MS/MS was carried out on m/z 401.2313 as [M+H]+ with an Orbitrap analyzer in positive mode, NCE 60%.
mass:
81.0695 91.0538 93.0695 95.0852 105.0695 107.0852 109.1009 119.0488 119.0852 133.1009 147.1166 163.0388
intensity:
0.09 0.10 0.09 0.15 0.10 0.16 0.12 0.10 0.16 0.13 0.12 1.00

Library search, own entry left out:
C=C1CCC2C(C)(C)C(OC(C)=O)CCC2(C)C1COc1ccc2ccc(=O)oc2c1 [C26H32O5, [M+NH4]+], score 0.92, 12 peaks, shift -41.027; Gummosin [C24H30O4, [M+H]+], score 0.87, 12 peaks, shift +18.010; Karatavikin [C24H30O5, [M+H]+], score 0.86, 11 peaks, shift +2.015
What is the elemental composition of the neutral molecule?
C24H32O5
Exercise: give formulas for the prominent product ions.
163.0388 C9H7O3+; 133.1009 C10H13+; 119.0852 C9H11+; 107.0852 C8H11+; 95.0852 C7H11+
Assigned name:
7-[(2,6-dihydroxy-2,5,5,8a-tetramethyl-3,4,4a,6,7,8-hexahydro-1H-naphthalen-1-yl)methoxy]chromen-2-one
What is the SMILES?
o1c(=O)ccc2ccc(OCC3C(C)(O)CCC4C(C)(C)C(O)CCC34C)cc12
Has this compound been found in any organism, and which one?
Ferula assa-foetida, Ferula sinaica, Ferula sinkiangensis, Ferula persica, among others
